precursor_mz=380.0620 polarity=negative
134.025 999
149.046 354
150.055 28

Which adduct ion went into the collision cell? [M-H]-. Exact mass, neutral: 381.0688. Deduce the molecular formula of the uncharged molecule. C16H20BrN3O3. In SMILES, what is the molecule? C(C)(=O)Nc1ccc(OCC(O)Cn2nc(C)c(Br)c2C)cc1. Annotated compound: N-{4-[3-(4-bromo-3,5-dimethyl-1H-pyrazol-1-yl)-2-hydroxypropoxy]phenyl}acetamide. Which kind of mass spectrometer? Bruker timsTOF Pro 2. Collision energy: 40 eV. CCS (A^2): 185.0.
